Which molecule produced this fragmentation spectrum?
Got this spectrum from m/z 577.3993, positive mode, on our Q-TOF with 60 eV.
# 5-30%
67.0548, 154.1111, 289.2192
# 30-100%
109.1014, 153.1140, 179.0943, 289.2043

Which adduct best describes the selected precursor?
[2M+H]+
Neutral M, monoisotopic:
288.1950
Best-matching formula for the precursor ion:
C32H49N8O2+
Fragmentation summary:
289.2043 C16H25N4O+, 153.1140 C7H13N4+, 109.1014 C8H13+
What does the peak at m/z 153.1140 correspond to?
C7H13N4+
Anyone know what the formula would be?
C16H24N4O
Hydrogen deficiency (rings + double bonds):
7
Detected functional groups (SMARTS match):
amide, piperidine
Best-matching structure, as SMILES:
O=C(C1CCC2CC2CC1)N1CCC(c2nnc[nH]2)CC1
